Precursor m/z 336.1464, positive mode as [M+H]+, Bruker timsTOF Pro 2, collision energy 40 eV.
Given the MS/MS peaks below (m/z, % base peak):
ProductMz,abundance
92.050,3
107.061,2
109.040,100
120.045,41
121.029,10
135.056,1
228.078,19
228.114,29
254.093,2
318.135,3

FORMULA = C18H17N5O2
GROUPS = amide; benzene ring; pyridine; pyrazole
SMILES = Cc1cc(C(=O)Nc2ccc(C(=O)NCc3ccncc3)cc2)[nH]n1
NAME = 3-methyl-N-(4-{[(pyridin-4-yl)methyl]carbamoyl}phenyl)-1H-pyrazole-5-carboxamide
